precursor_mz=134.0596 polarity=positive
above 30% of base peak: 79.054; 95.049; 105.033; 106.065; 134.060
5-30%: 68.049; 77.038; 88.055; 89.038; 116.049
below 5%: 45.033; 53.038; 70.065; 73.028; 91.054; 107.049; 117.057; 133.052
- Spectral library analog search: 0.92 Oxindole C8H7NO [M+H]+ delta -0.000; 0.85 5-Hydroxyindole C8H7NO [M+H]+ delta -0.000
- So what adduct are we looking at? [M+H-2H2O]+
- Uncharged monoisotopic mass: 169.0739
- Based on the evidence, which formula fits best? C8H11NO3
- Can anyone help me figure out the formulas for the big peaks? 106.065 C7H8N+; 105.033 C7H5O+; 95.049 C6H7O+
- What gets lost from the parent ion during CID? CO (carbon monoxide) to 106.065
- Identify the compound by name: 4-methyl-2-propyl-1,3-oxazole-5-carboxylic acid
- Annotation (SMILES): CCCc1nc(C)c(C(=O)O)o1
- Instrument: Orbitrap ID-X
- Collision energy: NCE 45%
